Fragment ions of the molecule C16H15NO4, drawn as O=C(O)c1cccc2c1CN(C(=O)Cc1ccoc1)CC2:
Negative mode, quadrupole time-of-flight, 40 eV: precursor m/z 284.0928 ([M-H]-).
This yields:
++ (5-30%): 94.030 109.029 116.051 128.051 158.061 196.077 240.104 | +++ (above 30% of base peak): 79.019 103.055 107.014 123.033 130.067
CCS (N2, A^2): 166.0
